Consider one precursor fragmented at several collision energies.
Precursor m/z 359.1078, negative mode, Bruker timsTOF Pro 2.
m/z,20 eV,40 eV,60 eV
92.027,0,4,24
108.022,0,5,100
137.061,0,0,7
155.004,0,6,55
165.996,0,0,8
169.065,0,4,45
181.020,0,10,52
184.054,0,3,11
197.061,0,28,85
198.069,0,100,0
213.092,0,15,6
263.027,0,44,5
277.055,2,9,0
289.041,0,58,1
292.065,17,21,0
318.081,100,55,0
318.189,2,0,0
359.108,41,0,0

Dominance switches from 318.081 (C16H16NO4S-) to 108.022 (C6H4O2-) across the collision energy range.
Identify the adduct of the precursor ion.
[M-H]-
Which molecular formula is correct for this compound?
C18H20N2O4S
What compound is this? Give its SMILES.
CCOc1ccc(Oc2ccc(S(=O)(=O)NC(C)CC#N)cc2)cc1
